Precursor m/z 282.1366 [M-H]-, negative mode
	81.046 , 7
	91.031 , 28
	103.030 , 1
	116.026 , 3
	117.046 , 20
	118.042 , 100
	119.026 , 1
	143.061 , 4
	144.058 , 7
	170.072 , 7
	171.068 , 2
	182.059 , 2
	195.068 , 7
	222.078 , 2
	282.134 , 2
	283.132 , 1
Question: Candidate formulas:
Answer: C12H26FNOS2 (-0.4 ppm), C15H17N5O (+2.0 ppm), C14H21NO5 (+6.7 ppm), C12H23F2NO2S (+7.5 ppm); 17 CHNOPSFCl formulas within 10 ppm
Question: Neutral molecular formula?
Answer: C15H17N5O
Question: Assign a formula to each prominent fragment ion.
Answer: 170.072 C10H8N3-, 144.058 C8H6N3-, 118.042 C6H4N3-, 117.046 C7H5N2-, 91.031 C5H3N2-
Question: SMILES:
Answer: Cn1cc(C2OCCCC2Nc2ccc(C#N)cn2)cn1
Question: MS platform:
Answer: Bruker timsTOF Pro 2
Question: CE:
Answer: 40 eV
Question: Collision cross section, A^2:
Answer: 169.8
